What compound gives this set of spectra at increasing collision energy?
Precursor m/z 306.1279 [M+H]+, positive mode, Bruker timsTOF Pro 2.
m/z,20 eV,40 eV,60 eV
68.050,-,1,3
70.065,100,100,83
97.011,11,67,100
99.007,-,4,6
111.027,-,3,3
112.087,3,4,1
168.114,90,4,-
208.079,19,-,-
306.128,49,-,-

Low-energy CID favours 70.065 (C4H8N+), whereas high-energy CID favours 97.011 (C5H5S+).
1. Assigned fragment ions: 208.079 C11H14NOS+; 168.114 C8H14N3O+; 97.011 C5H5S+; 70.065 C4H8N+
2. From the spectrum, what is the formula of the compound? C15H19N3O2S
3. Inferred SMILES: CCc1nc(C2CCCN2C(=O)CCc2cccs2)no1
